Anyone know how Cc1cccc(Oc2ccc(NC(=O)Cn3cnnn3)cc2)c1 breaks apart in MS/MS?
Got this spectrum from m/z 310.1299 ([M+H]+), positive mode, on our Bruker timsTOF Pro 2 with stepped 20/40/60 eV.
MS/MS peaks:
104.050 29 C7H6N+
105.057 18 C7H7N+
115.055 8
127.055 6
128.062 8
129.070 8
133.053 24
146.072 22
153.070 11 C12H9+
154.077 7 C12H10+
155.086 19 C12H11+
168.057 13
212.107 11 C14H14NO+
225.103 100
254.129 27
282.124 40
CCS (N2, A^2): 187.2
